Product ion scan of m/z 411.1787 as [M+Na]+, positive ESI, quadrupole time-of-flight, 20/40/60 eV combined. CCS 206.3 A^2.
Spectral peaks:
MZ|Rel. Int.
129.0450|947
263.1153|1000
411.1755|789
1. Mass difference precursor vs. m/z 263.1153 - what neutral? C8H8N2O
2. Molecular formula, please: C23H24N4O2
3. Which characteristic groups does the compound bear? ester, aniline nitrogen, benzene ring, piperidine
4. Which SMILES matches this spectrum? CN1CCc2ccc(C(=O)OC3CCN(c4nncc5ccccc45)CC3)cc21
